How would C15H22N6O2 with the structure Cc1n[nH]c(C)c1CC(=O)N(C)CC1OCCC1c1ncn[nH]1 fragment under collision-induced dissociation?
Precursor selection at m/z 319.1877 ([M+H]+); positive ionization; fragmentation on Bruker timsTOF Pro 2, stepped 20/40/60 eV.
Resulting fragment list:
MZ           I            Ion
======================================
109.0769     42           C6H9N2+
110.0732     16           C5H8N3+
122.0720     8            C6H8N3+
124.0874     6            C6H10N3+
152.0828     71           C7H10N3O+
168.1140     4            C8H14N3O+
183.1249     44           C8H15N4O+
319.1885     100          C15H23N6O2+
CCS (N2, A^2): 175.3
